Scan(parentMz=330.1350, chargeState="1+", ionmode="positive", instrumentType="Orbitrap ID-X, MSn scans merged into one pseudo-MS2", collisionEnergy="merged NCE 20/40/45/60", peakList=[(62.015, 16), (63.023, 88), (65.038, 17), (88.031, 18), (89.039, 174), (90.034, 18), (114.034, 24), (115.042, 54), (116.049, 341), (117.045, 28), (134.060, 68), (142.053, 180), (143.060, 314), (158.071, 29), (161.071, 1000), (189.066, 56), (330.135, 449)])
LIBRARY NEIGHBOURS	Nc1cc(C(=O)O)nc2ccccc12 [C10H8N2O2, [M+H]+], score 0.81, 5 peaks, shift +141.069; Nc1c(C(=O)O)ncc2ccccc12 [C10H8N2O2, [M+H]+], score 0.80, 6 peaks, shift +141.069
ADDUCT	[M+H]+
FORMULA	C19H15N5O
SMILES	O=C(c1cc(-n2cccc2)ccn1)N1CCn2c1nc1ccccc12
